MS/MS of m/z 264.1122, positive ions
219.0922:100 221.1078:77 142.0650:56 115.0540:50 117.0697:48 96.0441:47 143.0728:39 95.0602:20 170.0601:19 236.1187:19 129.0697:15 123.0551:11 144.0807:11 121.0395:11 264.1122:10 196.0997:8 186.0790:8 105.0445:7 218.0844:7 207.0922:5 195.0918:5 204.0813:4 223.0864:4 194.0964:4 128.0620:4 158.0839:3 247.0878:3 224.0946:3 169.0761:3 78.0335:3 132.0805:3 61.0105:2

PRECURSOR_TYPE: [M+H]+. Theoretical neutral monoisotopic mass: 263.1059. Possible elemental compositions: C8H17N5O3S (-1.1 ppm), C11H13F4N3 (+1.4 ppm), C8H14F5N3O (-3.0 ppm), C16H13N3O (-3.6 ppm), C10H18ClN3O3 (+4.8 ppm); 7 CHNOPSFCl formulas within 5 ppm. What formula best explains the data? C16H13N3O. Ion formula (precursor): C16H14N3O+. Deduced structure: O=c1c2c([nH]n1-c1ccccn1)CCc1ccccc1-2. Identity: DMT1 blocker 2. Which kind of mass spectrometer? Orbitrap ID-X. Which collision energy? NCE 45.
